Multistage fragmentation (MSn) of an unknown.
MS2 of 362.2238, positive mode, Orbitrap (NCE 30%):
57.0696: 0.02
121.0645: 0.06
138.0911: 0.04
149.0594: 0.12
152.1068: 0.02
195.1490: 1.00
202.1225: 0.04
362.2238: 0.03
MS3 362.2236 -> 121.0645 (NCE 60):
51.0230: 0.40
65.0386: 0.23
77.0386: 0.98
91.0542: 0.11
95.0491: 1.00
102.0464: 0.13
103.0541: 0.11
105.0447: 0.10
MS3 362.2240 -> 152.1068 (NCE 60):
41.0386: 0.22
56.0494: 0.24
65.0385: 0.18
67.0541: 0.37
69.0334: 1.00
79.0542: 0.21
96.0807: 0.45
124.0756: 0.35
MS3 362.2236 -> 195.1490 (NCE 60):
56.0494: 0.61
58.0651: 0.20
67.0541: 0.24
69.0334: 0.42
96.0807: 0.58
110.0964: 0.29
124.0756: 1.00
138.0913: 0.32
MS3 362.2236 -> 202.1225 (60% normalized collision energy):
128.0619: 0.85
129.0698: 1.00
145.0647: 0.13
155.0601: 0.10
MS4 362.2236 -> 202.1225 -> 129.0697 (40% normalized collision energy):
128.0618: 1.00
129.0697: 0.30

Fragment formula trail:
C20H29FN3O2+ -(C12H20FN3O)-> C8H9O+
C20H29FN3O2+ -(C11H15FN2O)-> C9H14NO+
C20H29FN3O2+ -(C9H10FNO)-> C11H19N2O+
C20H29FN3O2+ -(C7H13FN2O)-> C13H16NO+
Question: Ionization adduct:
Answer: [M+H]+
Question: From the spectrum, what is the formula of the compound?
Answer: C20H28FN3O2
Question: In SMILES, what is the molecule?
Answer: c1(CN(C)C(=O)C(C)N2CCC(N3CCCC3=O)CC2)cccc(F)c1
